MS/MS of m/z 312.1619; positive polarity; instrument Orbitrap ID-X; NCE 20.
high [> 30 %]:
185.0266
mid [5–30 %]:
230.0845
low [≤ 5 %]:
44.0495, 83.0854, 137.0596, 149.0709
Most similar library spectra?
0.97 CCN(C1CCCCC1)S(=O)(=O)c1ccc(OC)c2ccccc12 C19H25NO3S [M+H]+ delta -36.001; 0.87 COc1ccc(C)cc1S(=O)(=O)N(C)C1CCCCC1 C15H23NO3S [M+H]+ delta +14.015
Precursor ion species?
[M+H]+
Candidate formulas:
C11H26ClN5OS (-0.1 ppm), C9H22FN7O2S (+2.1 ppm), C14H27F2NS2 (-2.2 ppm), C16H25NO3S (-2.9 ppm), C14H19F2N5O (-3.7 ppm); 12 CHNOPSFCl formulas within 5 ppm
Anyone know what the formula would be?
C16H25NO3S
Parent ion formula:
C16H26NO3S+
Can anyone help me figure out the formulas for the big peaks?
230.0845 C10H16NO3S+; 185.0266 C8H9O3S+
Equivalents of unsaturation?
5
Annotation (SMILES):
CCOc1ccc(S(=O)(=O)N(CC)C2CCCCC2)cc1
